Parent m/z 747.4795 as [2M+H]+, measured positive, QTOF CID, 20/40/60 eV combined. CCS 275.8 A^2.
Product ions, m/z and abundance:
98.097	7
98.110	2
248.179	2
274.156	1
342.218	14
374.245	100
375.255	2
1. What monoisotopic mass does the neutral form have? 373.2365
2. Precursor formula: C42H63N6O6+
3. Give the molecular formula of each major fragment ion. 374.245 C21H32N3O3+, 342.218 C20H28N3O2+, 98.097 C6H12N+
4. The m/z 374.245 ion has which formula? C21H32N3O3+
5. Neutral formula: C21H31N3O3
6. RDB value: 8
7. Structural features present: amide, methoxy, tertiary amine, benzene ring, piperidine
8. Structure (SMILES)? COC1(CC(=O)Nc2ccc(C)c(NC(=O)CN3CCCCC3)c2)CCC1
9. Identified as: 2-(1-methoxycyclobutyl)-N-{4-methyl-3-[2-(piperidin-1-yl)acetamido]phenyl}acetamide
